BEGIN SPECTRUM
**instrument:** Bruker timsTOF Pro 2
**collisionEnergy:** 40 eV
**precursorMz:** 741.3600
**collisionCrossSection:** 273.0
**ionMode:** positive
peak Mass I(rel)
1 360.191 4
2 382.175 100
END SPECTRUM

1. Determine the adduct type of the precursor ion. [2M+Na]+
2. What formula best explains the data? C19H25N3O4
3. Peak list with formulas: 382.175 C19H25N3NaO4+
4. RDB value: 9
